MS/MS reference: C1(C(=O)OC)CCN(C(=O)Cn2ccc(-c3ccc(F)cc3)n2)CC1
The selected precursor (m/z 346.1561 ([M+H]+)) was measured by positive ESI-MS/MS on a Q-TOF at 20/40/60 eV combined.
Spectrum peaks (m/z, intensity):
1) 346.1569[999] "C18H21FN3O3+"
2) 175.0677[483] "C10H8FN2+"
3) 148.0567[134]
4) 156.1026[104] "C8H14NO2+"
5) 146.0416[95] "C9H5FN+"
6) 82.0657[91] "C5H8N+"
7) 158.0411[41] "C10H5FN+"
8) 113.0602[40] "C6H9O2+"
9) 95.0296[39] "C6H4F+"
10) 142.0869[34] "C7H12NO2+"
11) 286.1362[27] "C16H17FN3O+"
12) 314.1314[26] "C17H17FN3O2+"
Collision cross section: 181.5
